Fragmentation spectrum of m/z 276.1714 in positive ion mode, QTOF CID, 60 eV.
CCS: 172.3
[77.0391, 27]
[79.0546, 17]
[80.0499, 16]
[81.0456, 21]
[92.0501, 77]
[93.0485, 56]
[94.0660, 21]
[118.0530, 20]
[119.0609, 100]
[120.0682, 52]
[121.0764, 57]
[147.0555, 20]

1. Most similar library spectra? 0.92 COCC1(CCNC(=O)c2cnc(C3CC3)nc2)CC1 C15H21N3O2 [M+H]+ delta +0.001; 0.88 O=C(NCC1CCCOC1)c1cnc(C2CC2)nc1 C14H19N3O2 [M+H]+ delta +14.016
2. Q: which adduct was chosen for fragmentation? [M+H]+
3. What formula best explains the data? C15H21N3O2
4. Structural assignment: COCC1(CNC(=O)c2cnc(C3CC3)nc2)CCC1
